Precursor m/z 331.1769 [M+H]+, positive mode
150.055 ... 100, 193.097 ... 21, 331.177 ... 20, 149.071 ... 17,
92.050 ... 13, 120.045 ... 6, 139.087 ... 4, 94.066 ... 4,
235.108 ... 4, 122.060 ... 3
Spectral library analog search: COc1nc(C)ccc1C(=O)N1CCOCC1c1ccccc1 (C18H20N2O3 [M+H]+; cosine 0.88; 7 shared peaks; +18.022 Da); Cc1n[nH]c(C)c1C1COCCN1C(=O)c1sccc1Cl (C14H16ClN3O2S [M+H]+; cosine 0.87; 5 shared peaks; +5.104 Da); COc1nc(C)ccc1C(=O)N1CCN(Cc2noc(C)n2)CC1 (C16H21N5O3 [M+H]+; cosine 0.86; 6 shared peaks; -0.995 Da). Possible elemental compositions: C16H30Cl2F2 (+1.1 ppm), C10H28ClN6O2P (-1.1 ppm), C17H22N4O3 (+1.3 ppm), C11H28Cl2N6O (-1.6 ppm); 39 CHNOPSFCl formulas within 10 ppm. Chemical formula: C17H22N4O3. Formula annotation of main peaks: 235.108 C12H15N2O3+, 193.097 C10H13N2O2+, 150.055 C8H8NO2+, 149.071 C8H9N2O+, 139.087 C7H11N2O+, 120.045 C7H6NO+, 94.066 C6H8N+, 92.050 C6H6N+. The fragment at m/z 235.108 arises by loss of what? C5H8N2. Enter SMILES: COc1nc(C)ccc1C(=O)N1CCOCC1c1c(C)n[nH]c1C. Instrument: Bruker timsTOF Pro 2. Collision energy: 20/40/60 eV combined. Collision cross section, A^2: 182.0.
